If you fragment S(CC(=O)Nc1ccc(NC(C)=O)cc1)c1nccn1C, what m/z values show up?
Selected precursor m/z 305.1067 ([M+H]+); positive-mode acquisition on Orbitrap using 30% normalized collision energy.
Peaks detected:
127.0324 = 15 <C5H7N2S+>; 155.0273 = 100 <C6H7N2OS+>; 287.0964 = 5 <C14H15N4OS+>; 305.1068 = 3 <C14H17N4O2S+>
